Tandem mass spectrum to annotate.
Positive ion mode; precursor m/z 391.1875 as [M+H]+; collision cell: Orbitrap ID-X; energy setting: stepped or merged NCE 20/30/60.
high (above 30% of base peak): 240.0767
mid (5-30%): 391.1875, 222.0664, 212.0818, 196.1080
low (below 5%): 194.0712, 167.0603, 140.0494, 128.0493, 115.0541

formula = C21H22N6O2
groups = amide; urea; benzene ring; piperidine; pyrazole; pyrimidine
smiles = O=C(c1cnn2c(-c3ccccc3)ccnc12)N1CCC(N2CCNC2=O)CC1
